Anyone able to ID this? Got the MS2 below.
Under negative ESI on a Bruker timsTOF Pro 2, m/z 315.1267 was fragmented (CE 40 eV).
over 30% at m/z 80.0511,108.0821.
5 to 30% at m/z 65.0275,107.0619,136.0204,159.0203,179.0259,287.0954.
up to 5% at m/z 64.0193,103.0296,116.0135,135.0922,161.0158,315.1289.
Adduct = [M-H]-
Neutral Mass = 316.1336
Neutral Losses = C2H4 (ethylene) to 287.0954
Formula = C16H17FN4O2
Rdbe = 10
Groups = amide, benzene ring, pyrazole, aryl fluoride
Smiles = Cn1ncc(C2CCC2)c1C(=O)Nc1ccc(F)c(C(N)=O)c1
